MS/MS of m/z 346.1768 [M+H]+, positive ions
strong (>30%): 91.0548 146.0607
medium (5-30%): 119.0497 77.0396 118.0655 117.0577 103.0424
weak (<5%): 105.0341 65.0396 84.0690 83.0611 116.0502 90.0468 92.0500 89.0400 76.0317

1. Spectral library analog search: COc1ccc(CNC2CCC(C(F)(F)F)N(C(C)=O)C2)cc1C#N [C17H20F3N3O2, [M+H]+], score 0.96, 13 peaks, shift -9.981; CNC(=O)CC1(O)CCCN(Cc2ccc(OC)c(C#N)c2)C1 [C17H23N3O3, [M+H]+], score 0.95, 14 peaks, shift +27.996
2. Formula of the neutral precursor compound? C18H23N3O4
3. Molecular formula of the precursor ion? C18H24N3O4+
4. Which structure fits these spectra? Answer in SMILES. N#Cc1cc(CN2CCN(C3(C(=O)O)CCOC3)CC2)ccc1OC
5. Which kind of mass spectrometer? Bruker timsTOF Pro 2
6. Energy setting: 60 eV
7. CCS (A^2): 186.8
